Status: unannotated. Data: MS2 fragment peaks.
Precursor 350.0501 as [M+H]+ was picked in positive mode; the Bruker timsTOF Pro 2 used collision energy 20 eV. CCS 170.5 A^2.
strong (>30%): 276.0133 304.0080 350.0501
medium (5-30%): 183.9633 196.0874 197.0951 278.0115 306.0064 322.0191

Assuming [M+H]+, what neutral mass results? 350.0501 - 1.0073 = 349.0428 Da.
Allowing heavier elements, C15H16BrN3O2 fits at +0.7 ppm (RDBE 9).
MS2 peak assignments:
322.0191 C13H13BrN3O2+, loss of ethylene (C2H4)
304.0080 C13H11BrN3O+, loss of ethanol (C2H6O)
276.0133 C12H11BrN3+, loss of C3H6O2 (methyl acetate or propionic acid)
196.0874 C12H10N3+, loss of C3H7BrO2
183.9633 C6H5BrN2+, loss of C9H12NO2
Cleavage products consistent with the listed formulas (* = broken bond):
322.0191 *OC(=O)c1nc(N(C)Cc2ccncc2)ccc1Br
304.0080 *C(=O)c1nc(N(C)Cc2ccncc2)ccc1Br
276.0133 *c1nc(N(C)Cc2ccncc2)ccc1Br
196.0874 *c1ccc(N(C)Cc2ccncc2)nc1*
Hence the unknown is CCOC(=O)c1nc(N(C)Cc2ccncc2)ccc1Br, corresponding to C15H16BrN3O2.
